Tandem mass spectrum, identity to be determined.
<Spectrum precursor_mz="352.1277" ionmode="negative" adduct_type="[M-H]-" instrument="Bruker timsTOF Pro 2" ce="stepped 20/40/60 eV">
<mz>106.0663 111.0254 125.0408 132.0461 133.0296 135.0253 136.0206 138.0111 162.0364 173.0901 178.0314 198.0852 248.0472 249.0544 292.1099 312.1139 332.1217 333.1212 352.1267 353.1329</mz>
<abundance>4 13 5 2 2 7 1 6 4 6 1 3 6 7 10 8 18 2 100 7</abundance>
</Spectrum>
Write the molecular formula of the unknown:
C17H18F3N3O2
Enter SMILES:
CC(C)Cn1ncc(C(=O)NC2COc3cccc(F)c32)c1C(F)F
